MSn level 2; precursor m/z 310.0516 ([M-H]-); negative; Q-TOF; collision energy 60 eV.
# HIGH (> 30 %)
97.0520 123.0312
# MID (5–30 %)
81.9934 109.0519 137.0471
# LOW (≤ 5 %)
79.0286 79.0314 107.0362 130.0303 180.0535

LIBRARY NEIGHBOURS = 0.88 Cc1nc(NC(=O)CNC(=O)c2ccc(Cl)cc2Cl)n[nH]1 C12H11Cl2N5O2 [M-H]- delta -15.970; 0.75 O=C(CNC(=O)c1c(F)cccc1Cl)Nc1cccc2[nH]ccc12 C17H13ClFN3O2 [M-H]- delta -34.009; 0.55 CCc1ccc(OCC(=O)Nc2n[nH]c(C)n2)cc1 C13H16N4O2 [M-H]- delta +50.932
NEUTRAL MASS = 311.0585
CANDIDATE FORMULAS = C12H11ClFN5O2 (+1.1 ppm), C17H10FNO4 (-1.6 ppm), C7H12Cl2FN9 (+3.9 ppm), C14H10N5O2P (+5.4 ppm); 67 CHNOPSFCl formulas within 10 ppm
FORMULA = C12H11ClFN5O2
GROUPS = amide, benzene ring, aryl fluoride, aryl chloride
NAME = 2-[(2-chloro-6-fluorophenyl)formamido]-N-(5-methyl-1H-1,2,4-triazol-3-yl)acetamide
SMILES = c1cc(F)c(C(=O)NCC(=O)Nc2n[nH]c(C)n2)c(Cl)c1
